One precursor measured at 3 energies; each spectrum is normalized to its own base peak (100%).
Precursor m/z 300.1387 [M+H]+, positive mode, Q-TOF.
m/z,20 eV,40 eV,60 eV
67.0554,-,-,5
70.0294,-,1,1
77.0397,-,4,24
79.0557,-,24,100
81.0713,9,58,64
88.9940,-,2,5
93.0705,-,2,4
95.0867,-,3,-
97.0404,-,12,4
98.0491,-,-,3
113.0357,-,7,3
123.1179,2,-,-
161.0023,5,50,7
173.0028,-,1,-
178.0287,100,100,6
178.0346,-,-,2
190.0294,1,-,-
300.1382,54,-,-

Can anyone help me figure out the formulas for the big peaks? 161.0023 C4H5N2O3S+; 97.0404 C4H5N2O+; 81.0713 C6H9+; 79.0557 C6H7+; 77.0397 C6H5+. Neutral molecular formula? C13H21N3O3S. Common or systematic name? 3-amino-N-(dicyclobutylmethyl)-5-methyl-1,2-oxazole-4-sulfonamide. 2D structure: C1CCC1C(NS(=O)(=O)c1c(N)noc1C)C1CCC1.
